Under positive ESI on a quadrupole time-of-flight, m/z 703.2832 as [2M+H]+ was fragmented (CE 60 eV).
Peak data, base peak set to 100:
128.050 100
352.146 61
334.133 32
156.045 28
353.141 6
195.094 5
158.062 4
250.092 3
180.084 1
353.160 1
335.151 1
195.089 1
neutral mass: 351.1383
precursor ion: C40H37F2N6O4+
fragments: 352.146 C20H19FN3O2+, 156.045 C10H6NO+, 128.050 C9H6N+
formula: C20H18FN3O2
rdbe: 13
groups: amide; aniline nitrogen; benzene ring; pyridine; morpholine; aryl fluoride
smiles: O=C(Nc1cc(F)cc(N2CCOCC2)c1)c1ccc2ccccc2n1
